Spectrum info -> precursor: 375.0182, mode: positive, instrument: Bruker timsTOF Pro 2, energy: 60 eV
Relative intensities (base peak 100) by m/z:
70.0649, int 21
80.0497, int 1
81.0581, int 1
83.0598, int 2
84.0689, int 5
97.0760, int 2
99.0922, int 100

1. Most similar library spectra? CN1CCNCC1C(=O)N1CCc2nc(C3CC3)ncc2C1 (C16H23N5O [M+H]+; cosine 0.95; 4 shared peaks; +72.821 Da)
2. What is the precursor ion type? [M+H]+
3. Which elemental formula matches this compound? C14H16BrFN2O2S
4. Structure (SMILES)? C#CCCN1CCN(S(=O)(=O)c2ccc(F)cc2Br)CC1
